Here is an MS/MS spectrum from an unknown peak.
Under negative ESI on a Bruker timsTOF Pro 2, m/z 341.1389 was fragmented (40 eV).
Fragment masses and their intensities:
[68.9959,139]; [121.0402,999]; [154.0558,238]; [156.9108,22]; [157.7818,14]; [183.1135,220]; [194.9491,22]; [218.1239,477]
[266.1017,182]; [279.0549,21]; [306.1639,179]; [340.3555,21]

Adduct [M+Cl]- -> M = 341.1389 - 34.9694 = 306.1695 Da
The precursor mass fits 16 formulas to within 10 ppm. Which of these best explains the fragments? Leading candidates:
C15H22N4O3 +1.0 ppm, 87%
C13H24F2N4S +1.7 ppm, 83%
C13H27N2O4P -4.4 ppm, 87%
Result: C15H22N4O3 (+1.0 ppm, RDBE 7). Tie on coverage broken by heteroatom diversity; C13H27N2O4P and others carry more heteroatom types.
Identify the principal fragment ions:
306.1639 C15H22N4O3-, loss of a chlorine radical (Cl)
121.0402 C6H5N2O-, loss of C9H17ClN2O2
Top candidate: (3aR,7aR)-2-[3-(1H-imidazol-4-yl)propanoyl]-N-methyl-octahydropyrano[3,4-c]pyrrole-7a-carboxamide, C15H22N4O3, SMILES C1N(C(=O)CCc2c[nH]cn2)CC2COCCC12C(=O)NC
